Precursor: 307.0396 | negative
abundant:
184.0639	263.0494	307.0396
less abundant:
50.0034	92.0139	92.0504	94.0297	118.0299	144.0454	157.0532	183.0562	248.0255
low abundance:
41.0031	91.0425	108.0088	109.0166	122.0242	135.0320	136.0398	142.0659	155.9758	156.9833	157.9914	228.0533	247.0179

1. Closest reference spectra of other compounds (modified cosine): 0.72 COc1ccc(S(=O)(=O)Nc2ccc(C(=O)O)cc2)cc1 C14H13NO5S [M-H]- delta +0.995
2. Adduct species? [M-H]-
3. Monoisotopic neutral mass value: 308.0467
4. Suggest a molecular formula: C13H12N2O5S
5. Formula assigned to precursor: C13H11N2O5S-
6. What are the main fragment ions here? 263.0494 C12H11N2O3S-, 248.0255 C11H8N2O3S-, 247.0179 C11H7N2O3S-, 118.0299 C7H4NO-, 94.0297 C5H4NO-, 92.0504 C6H6N-, 92.0139 C5H2NO-, 91.0425 C6H5N-
7. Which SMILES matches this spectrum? COc1ccc(S(=O)(=O)Nc2ccc(C(=O)O)cc2)cn1
8. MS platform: Orbitrap ID-X, MSn scans merged into one pseudo-MS2
9. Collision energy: merged NCE 20/40/45/60
